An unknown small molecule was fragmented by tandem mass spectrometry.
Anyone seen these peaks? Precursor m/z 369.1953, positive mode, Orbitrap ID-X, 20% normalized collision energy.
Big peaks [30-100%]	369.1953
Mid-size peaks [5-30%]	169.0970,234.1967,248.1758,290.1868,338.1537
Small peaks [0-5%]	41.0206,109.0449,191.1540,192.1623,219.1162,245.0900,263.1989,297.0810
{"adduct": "[M+H]+", "formula": "C17H28N4O3S", "smiles": "CN=S1(=O)CCC2(CC1)CN(C(=O)c1nc[nH]c1C(C)(C)C)CCO2"}
